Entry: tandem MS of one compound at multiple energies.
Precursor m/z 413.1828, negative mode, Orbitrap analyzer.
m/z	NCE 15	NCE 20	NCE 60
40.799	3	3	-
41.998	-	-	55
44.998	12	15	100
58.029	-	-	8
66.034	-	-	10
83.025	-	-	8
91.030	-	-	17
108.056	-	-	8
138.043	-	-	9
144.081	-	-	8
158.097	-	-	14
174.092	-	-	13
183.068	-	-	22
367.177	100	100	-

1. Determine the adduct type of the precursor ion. [M+HCOO]-
2. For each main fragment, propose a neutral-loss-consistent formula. 367.177 C20H23N4O3-; 174.092 C11H12NO-; 158.097 C11H12N-; 91.030 C5H3N2-; 41.998 CNO-
3. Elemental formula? C20H24N4O3
4. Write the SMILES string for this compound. CCc1cccc2c(CC(=O)N3CC(OC)CC3c3nnc(C)o3)c[nH]c12
